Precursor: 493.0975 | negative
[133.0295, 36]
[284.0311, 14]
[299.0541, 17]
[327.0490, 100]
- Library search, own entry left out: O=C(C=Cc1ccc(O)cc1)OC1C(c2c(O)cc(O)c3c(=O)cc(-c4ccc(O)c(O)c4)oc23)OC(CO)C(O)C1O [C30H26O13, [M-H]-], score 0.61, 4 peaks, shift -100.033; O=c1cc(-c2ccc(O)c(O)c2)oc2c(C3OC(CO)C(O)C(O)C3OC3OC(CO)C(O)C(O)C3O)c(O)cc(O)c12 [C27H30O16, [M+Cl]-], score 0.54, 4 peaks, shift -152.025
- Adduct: [M+HCOO]-
- What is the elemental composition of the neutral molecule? C21H20O11
- Peak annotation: 327.0490 C17H11O7-; 299.0541 C16H11O6-; 284.0311 C15H8O6-
- Into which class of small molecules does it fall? Flavonoids / Flavonoid glycosides
- Substructure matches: phenol; alcohol; benzene ring
- Which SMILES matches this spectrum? O=c1cc(-c2ccc(O)c(O)c2)oc2c(C3OC(CO)C(O)C(O)C3O)c(O)cc(O)c12
- Identity: Orientin
- Which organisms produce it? Passiflora incarnata, Vitex polygama, Trollius chinensis and 90 more
- Instrument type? Orbitrap ID-X, MSn scans merged into one pseudo-MS2
- CE: NCE 20/30/40/60 merged
